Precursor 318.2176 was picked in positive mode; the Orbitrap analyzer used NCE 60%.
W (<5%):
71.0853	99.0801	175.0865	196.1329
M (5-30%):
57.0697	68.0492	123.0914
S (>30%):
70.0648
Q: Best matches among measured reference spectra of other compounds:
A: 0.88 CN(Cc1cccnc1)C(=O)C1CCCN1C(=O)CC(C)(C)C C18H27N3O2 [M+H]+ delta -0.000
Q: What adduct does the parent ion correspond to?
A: [M+H]+
Q: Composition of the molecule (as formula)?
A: C18H27N3O2
Q: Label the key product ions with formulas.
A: 70.0648 C4H8N+; 68.0492 C4H6N+; 57.0697 C4H9+
Q: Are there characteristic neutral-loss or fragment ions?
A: 70.0648 = pyrrolinium (proline/pyrrolidine immonium); 57.0697 = butyl cation
Q: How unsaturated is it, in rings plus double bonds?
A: 7
Q: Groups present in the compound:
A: amide, pyridine, pyrrolidine
Q: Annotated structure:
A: CCc1cccnc1NC(=O)C1CCCN1C(=O)CC(C)(C)C
